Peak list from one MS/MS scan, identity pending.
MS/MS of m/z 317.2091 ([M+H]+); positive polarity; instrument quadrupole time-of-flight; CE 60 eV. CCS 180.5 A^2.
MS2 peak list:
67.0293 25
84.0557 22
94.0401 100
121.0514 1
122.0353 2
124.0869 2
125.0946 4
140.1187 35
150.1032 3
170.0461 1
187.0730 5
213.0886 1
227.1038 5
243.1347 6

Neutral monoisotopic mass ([M+H]+): 317.2091 - 1.0073 = 316.2018 Da
16 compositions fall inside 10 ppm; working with C16H24N6O (+2.1 ppm; RDBE 8).
MS2 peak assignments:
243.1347 C12H15N6+, loss of C4H10O
227.1038 C11H11N6+, loss of C5H14O
187.0730 C8H7N6+, loss of C8H18O
140.1187 C7H14N3+, loss of C9H11N3O
94.0401 C4H4N3+, loss of C12H21N3O
These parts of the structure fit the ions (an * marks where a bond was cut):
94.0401 *c1nccnc1N
Identification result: 3-amino-N-(1,3-di-tert-butyl-1H-pyrazol-5-yl)pyrazine-2-carboxamide (C16H24N6O) with SMILES CC(C)(C)c1cc(NC(=O)c2nccnc2N)n(C(C)(C)C)n1.
